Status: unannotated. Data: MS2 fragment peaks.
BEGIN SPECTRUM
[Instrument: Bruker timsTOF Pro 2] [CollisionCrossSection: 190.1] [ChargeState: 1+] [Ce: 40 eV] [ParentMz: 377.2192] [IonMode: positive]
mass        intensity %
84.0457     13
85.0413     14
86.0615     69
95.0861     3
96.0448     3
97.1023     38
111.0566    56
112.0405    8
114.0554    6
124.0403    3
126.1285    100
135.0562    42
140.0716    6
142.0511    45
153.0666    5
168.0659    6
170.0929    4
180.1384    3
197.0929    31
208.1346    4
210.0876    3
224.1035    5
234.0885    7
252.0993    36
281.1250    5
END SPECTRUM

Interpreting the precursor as [M+H]+ gives M = 377.2192 - 1.0073, i.e. 376.2119 Da.
Note: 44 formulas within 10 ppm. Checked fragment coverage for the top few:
C12H28N10O2S +0.5 ppm, 74%
C19H28N4O4 +2.3 ppm, 84%
C17H30F2N4OS +2.9 ppm, 77%
C13H29N8O3P +5.1 ppm, 83%
C12H25FN10O3 +6.4 ppm, 83%
Candidate C19H28N4O4 preferred (+2.3 ppm, RDBE 8); candidates such as C13H29N8O3P achieve the same coverage only with more heteroatom kinds.
How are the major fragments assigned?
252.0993 C11H14N3O4+, loss of C8H15N
197.0929 C9H13N2O3+, loss of C10H16N2O
142.0511 C6H8NO3+, loss of C13H21N3O
135.0562 C7H7N2O+, loss of C12H22N2O3
126.1285 C8H16N+, loss of C11H13N3O4
111.0566 C5H7N2O+, loss of C14H22N2O3
97.1023 C7H13+, loss of C12H16N4O4
86.0615 C4H8NO+, loss of C15H21N3O3
85.0413 C3H5N2O+, loss of C16H24N2O3
Bond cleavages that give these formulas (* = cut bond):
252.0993 *C(=O)CC(*)C(=O)N1CC(O)CC1c1nnc(C)o1
197.0929 *C1CC(O)CN1C(=O)C1CC(=O)N(*)C1
126.1285 *CN(*)C1CCC(C)CC1
111.0566 *CC(*)c1nnc(C)o1
Structure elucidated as Cc1nnc(C2CC(O)CN2C(=O)C2CC(=O)N(C3CCC(C)CC3)C2)o1; its formula is C19H28N4O4.
